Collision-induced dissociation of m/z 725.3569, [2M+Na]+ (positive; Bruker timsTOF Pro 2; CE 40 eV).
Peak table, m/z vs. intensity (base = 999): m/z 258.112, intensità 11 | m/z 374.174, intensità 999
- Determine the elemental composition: C22H25NO3
- Precursor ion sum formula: C44H50N2NaO6+
- Product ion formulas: 374.174 C22H25NNaO3+
- Structure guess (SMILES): c1cc(C)ccc1CN(C(=O)C1COCCO1)C1CCc2ccccc21
